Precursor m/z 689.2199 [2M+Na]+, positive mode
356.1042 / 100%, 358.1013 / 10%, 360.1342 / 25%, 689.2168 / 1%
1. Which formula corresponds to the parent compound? C16H19N3O3S
2. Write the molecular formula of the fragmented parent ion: C32H38N6NaO6S2+
3. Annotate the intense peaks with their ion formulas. 356.1042 C16H19N3NaO3S+
4. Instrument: Bruker timsTOF Pro 2
5. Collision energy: 20/40/60 eV combined
6. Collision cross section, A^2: 252.6
